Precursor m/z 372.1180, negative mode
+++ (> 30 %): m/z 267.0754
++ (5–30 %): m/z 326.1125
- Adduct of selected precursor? [M+HCOO]-
- Possible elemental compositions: C10H22FN5O2S2 (-0.3 ppm), C15H16F3N3O2 (+1.0 ppm), C11H26N3O2PS2 (-1.9 ppm), C15H19F2N3OS (-5.8 ppm), C14H18FN3O5 (-9.9 ppm); 53 CHNOPSFCl formulas within 10 ppm
- Formula: C15H16F3N3O2
- Interpreted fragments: 326.1125 C15H15F3N3O2-, 267.0754 C13H10F3N2O-
- Functional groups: amide; alcohol; aniline nitrogen; nitrile; benzene ring; piperidine; trifluoromethyl
- What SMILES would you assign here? N#Cc1ccc(N2CCCC(O)(CC(N)=O)C2)c(C(F)(F)F)c1
- Which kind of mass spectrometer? Bruker timsTOF Pro 2
- Which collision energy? 20 eV
- CCS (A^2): 177.2
